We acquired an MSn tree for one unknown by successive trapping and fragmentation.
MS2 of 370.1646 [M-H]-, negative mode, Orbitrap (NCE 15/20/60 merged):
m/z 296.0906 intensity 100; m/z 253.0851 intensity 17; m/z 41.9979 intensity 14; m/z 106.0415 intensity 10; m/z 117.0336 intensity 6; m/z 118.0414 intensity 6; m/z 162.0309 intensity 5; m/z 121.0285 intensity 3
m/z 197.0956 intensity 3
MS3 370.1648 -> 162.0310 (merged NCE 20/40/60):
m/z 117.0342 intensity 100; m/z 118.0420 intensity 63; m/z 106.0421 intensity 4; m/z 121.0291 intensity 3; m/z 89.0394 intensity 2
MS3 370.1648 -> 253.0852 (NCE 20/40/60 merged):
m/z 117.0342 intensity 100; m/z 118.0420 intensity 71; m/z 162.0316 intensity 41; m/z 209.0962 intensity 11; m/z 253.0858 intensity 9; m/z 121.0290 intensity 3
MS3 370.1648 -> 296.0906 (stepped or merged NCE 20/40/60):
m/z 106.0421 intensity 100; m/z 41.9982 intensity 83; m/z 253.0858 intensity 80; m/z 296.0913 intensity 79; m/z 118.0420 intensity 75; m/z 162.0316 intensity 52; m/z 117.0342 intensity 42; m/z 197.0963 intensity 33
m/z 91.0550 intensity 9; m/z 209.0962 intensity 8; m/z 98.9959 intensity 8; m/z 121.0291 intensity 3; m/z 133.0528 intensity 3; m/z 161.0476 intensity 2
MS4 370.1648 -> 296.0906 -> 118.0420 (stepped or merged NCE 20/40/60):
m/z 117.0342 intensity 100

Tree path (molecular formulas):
C21H24NO5- -(C12H18NO2)-> C9H6O3-
C21H24NO5- -(C5H11NO2)-> C16H13O3-
C21H24NO5- -(C4H10O)-> C17H14NO4- -(C9H8NO3)-> C8H6O-
1. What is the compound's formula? C21H25NO5
2. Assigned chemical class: Organic acids and derivatives > Carboxylic acids and derivatives > Amino acids, peptides, and analogues
3. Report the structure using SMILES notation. CC(C)(C)OC(=O)NC(Cc1ccc(OCc2ccccc2)cc1)C(=O)O
4. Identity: Boc-Tyr(Bzl)-OH
